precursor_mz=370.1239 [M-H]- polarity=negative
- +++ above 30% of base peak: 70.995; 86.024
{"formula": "C19H21N3O3S", "fragments": "86.024 C3H4NO2-", "smiles": "Cc1nc(CC2CC2)sc1C(=O)Nc1ccc(CN2CCOC2=O)cc1", "name": "2-(cyclopropylmethyl)-4-methyl-N-{4-[(2-oxo-1,3-oxazolidin-3-yl)methyl]phenyl}-1,3-thiazole-5-carboxamide", "instrument": "Bruker timsTOF Pro 2", "collision_energy": "60 eV", "ccs": "215.4"}
